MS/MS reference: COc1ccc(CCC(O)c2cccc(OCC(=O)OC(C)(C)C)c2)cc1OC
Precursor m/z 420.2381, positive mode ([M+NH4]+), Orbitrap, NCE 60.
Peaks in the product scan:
# High (>30%)
151.075 [C9H11O2+]
# Mid (5-30%)
46.065 91.054 [C7H7+] 177.091 [C11H13O2+]
# Low (<5%)
57.070 [C4H9+] 107.049 [C7H7O+] 108.057 [C7H8O+] 121.065 [C8H9O+] 146.073 [C10H10O+]
